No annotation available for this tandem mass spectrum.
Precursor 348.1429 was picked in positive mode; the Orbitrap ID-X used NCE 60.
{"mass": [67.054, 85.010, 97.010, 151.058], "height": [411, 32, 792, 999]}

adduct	[M+H]+
formula	C19H22FNO2S
smiles	COC(CNC(=O)C1(c2cccs2)CCCC1)c1cccc(F)c1
